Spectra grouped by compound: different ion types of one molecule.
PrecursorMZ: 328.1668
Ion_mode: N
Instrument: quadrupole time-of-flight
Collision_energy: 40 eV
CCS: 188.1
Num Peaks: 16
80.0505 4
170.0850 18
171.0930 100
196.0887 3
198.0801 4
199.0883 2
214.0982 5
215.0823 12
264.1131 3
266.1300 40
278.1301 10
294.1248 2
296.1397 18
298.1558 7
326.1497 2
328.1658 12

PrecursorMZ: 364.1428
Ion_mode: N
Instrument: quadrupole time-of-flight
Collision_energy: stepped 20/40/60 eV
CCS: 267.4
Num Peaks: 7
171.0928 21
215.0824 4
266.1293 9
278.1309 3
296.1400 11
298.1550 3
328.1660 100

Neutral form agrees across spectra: 329.1741 from 328.1668 as [M-H]-, 329.1734 from 364.1428 as [M+Cl]-.
Question: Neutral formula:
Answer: C18H23N3O3
Question: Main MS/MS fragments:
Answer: from the [M+Cl]- precursor, 328.1660 C18H22N3O3-, 298.1550 C17H20N3O2-, 296.1400 C17H18N3O2-, 266.1293 C16H16N3O-, 171.0928 C11H11N2-
Question: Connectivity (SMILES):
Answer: COC1CC(CO)N(C(=O)c2nc(-c3cccc(C)c3)[nH]c2C)C1
